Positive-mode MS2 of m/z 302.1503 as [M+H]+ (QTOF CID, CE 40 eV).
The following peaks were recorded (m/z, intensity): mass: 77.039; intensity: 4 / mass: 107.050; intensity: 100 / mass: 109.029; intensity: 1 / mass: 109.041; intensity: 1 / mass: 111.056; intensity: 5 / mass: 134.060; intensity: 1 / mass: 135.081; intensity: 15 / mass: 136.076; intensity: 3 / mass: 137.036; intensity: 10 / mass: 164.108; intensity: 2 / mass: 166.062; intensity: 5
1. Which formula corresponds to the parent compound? C16H19N3O3
2. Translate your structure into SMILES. CCOc1ccc(CN(C)C(=O)c2ccc(=O)n(C)n2)cc1
3. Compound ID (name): N-[(4-ethoxyphenyl)methyl]-N,1-dimethyl-6-oxo-1,6-dihydropyridazine-3-carboxamide
